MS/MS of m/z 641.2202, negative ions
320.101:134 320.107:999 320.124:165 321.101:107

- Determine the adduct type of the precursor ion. [2M-H]-
- Neutral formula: C17H20ClNO3
- Deduce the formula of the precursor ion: C34H39Cl2N2O6-
- Instrument: Bruker timsTOF Pro 2
- Collision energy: 20 eV
- Collision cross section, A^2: 245.5
